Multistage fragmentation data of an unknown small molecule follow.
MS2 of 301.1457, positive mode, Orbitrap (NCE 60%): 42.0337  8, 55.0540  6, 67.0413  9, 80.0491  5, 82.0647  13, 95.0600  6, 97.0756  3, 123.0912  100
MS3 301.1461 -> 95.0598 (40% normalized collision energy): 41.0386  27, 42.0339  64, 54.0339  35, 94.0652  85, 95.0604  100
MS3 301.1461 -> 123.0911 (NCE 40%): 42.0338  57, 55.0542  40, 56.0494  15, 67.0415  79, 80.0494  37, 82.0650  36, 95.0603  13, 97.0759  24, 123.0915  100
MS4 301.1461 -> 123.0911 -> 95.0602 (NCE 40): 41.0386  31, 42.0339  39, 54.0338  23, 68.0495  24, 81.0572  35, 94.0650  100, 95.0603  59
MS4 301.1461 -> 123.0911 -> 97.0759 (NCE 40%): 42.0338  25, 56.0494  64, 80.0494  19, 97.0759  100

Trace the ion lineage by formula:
C16H18FN4O+ -(C11H11FN2O)-> C5H7N2+
C16H18FN4O+ -(C9H7FN2O)-> C7H11N2+ -(C2H4)-> C5H7N2+
C16H18FN4O+ -(C9H7FN2O)-> C7H11N2+ -(C2H2)-> C5H9N2+
adduct: [M+H]+
formula: C16H17FN4O
smiles: Cc1cc(C)n(C(C)c2nc(-c3ccc(F)c(C)c3)no2)n1
